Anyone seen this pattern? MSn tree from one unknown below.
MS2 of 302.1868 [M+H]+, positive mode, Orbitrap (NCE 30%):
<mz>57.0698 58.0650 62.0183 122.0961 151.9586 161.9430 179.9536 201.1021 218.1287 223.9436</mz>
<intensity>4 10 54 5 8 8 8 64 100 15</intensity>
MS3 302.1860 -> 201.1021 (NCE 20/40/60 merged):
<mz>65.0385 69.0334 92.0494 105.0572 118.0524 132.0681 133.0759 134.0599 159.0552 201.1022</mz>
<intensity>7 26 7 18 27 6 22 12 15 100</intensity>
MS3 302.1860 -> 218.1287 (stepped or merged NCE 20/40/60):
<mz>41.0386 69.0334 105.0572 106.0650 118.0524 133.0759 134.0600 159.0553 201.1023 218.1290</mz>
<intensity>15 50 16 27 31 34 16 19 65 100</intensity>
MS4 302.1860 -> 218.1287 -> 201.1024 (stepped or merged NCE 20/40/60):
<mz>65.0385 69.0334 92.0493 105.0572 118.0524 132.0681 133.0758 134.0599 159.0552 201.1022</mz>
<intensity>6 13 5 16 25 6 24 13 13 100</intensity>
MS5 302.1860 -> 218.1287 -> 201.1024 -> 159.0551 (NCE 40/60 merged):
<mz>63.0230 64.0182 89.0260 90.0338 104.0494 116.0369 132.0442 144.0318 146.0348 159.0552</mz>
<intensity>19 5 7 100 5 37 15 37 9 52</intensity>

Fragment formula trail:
C17H24N3O2+ -(C5H11NO)-> C12H13N2O+
C17H24N3O2+ -(C5H8O)-> C12H16N3O+ -(H3N)-> C12H13N2O+ -(C3H6)-> C9H7N2O+
FORMULA: C17H23N3O2
SMILES: CCCCC(=O)NN=C(C)c1cccc(NC(=O)C2CC2)c1
